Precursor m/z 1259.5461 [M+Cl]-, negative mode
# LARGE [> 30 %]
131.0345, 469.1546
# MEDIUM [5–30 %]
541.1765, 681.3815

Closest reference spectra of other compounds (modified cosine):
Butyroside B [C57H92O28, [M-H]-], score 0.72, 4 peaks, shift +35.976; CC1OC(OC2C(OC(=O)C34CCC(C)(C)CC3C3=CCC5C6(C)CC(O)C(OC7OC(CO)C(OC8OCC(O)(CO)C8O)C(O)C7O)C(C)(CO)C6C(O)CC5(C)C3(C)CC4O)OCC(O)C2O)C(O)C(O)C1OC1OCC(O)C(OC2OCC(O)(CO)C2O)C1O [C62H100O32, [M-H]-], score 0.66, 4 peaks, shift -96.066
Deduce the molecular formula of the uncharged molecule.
C57H92O28
Which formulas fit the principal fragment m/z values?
541.1765 C21H33O16-, 469.1546 C18H29O14-, 131.0345 C5H7O4-
Which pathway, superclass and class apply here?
Terpenoids > Triterpenoids
Which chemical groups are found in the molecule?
ester; alcohol; glycoside
Compound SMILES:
CC1OC(OC2C(OC(=O)C34CCC(C)(C)CC3C3=CCC5C6(C)CC(O)C(OC7OC(CO)C(O)C(O)C7O)C(CO)(CO)C6CCC5(C)C3(C)CC4O)OCC(O)C2O)C(O)C(O)C1OC1OCC(O)C(OC2OCC(O)(CO)C2O)C1O
Identity:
Platycodin D
Anyone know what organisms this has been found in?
Platycodon grandiflorus
MS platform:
Orbitrap ID-X
Which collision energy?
30% (normalized)
